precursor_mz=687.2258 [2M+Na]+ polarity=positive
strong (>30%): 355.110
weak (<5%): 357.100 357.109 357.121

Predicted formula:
C17H20N2O3S
Which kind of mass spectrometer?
Bruker timsTOF Pro 2
Collision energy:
40 eV
CCS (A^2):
253.1
